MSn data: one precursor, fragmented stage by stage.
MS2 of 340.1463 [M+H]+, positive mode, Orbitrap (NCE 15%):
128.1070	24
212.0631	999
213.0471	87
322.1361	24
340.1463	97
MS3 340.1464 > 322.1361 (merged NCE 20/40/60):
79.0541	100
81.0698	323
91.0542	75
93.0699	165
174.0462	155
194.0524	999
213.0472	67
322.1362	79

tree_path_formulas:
C16H20F2N3O3+ -(H2O)-> C16H18F2N3O2+
1. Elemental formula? C16H19F2N3O3
2. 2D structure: O=C(NC1(CCO)CCOCC1)c1cccc2[nH]c(C(F)F)nc12
